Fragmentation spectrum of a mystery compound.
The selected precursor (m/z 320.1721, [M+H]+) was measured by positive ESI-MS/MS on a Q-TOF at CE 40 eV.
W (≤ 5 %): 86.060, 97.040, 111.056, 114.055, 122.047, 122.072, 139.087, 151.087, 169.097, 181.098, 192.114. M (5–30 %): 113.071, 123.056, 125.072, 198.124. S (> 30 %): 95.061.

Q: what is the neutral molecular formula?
C15H21N5O3
Give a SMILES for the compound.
CCn1cc(OC2COCC2NC(=O)Cc2ccn(C)n2)cn1
